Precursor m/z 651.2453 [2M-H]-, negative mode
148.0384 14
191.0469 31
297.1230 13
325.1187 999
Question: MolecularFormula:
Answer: C18H18N2O4
Question: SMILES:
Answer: c1cc(O)ccc1CC(C)NC(=O)c1ccc2c(c1)OCC(=O)N2
Question: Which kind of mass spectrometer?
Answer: Bruker timsTOF Pro 2
Question: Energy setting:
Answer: stepped 20/40/60 eV
Question: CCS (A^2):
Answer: 246.5
